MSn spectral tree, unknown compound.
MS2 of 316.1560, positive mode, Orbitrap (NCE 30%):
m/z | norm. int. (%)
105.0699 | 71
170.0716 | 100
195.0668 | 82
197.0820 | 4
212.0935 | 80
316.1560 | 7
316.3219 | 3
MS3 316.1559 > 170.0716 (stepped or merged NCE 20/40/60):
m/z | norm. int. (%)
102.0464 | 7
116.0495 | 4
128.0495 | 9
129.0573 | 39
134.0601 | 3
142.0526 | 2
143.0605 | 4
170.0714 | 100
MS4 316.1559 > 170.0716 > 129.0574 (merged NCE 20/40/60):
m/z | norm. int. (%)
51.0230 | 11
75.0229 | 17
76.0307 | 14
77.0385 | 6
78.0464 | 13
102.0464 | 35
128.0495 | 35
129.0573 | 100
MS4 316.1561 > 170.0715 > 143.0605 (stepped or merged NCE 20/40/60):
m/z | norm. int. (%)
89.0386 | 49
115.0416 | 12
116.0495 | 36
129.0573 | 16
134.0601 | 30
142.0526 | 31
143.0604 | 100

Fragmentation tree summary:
C19H18N5+ -(C9H10N2)-> C10H8N3+ -(CHN2)-> C9H7N+
C19H18N5+ -(C9H10N2)-> C10H8N3+ -(CHN)-> C9H7N2+
Question: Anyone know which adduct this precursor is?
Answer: [M+H]+
Question: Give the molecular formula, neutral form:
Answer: C19H17N5
Question: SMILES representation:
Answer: CC(N=C(NC#N)Nc1cccc2ncccc12)c1ccccc1
